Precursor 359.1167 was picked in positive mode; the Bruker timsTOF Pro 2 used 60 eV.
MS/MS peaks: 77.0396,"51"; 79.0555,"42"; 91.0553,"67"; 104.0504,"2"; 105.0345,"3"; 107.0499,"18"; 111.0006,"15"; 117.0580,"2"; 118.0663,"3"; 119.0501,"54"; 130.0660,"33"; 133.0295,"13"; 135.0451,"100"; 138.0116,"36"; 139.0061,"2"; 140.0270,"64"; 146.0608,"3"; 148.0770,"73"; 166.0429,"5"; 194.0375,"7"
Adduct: [M+H]+
Formula: C19H19ClN2O3
Smiles: c1cccc(CN(C)C2CCN(c3ccccc3Cl)C2=O)c1C(=O)O
Name: 2-({[1-(2-chlorophenyl)-2-oxopyrrolidin-3-yl](methyl)amino}methyl)benzoic acid
